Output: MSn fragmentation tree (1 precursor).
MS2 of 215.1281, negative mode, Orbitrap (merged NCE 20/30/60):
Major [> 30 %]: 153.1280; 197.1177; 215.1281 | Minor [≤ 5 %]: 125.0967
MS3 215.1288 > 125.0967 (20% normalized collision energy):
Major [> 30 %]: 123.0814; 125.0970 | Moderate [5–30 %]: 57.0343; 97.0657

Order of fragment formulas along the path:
C11H19O4- -(C3H6O3)-> C8H13O-
Which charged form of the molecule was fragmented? [M-H]-
Formula: C11H20O4
Ontology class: Lipids and lipid-like molecules > Fatty Acyls > Fatty acids and conjugates
Compound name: Undecanedioic acid
Structure, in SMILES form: O=C(O)CCCCCCCCCC(=O)O
